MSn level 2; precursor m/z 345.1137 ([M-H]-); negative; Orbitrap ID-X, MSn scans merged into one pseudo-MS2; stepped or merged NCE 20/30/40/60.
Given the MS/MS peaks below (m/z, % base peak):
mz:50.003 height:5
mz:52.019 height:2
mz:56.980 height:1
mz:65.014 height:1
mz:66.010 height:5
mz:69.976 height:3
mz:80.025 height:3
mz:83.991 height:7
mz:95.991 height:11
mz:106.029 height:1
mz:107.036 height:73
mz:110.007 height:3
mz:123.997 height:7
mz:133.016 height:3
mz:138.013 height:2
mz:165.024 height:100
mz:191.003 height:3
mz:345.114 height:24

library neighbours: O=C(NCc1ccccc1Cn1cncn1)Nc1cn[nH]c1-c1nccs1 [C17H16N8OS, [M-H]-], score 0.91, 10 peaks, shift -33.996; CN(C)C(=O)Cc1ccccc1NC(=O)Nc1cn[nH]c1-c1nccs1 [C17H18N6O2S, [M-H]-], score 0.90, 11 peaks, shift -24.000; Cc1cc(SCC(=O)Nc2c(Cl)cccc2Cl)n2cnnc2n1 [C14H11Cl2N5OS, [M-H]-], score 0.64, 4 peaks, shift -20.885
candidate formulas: C15H18N6O2S (-0.6 ppm), C9H17F3N6O5 (-0.8 ppm), C12H19FN6O3S (-3.9 ppm), C20H23FS2 (-4.5 ppm); 42 CHNOPSFCl formulas within 5 ppm
formula: C15H18N6O2S
fragments: 165.024 C6H5N4S-, 107.036 C4H3N4-, 83.991 C3H2NS-
smiles: O=C1CCC(NC(=O)Nc2cn[nH]c2-c2nccs2)C2(CCC2)N1
